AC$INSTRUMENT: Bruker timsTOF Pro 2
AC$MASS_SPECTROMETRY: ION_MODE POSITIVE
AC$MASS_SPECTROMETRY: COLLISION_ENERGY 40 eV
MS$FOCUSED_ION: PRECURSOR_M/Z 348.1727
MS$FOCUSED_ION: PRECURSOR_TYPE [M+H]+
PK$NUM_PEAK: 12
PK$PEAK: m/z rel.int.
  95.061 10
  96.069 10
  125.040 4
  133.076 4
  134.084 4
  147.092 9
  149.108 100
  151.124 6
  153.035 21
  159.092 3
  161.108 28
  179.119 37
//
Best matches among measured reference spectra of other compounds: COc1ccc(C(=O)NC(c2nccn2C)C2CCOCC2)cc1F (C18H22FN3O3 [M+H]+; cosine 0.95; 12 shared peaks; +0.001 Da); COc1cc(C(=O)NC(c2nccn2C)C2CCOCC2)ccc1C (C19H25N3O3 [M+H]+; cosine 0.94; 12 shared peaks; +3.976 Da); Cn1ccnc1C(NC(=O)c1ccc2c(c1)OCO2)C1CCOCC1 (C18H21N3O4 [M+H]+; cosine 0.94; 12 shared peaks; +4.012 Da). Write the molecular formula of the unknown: C18H22FN3O3. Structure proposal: COc1cc(C(=O)NC(c2nccn2C)C2CCOCC2)ccc1F. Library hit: 4-fluoro-3-methoxy-N-[(1-methyl-1H-imidazol-2-yl)(oxan-4-yl)methyl]benzamide.
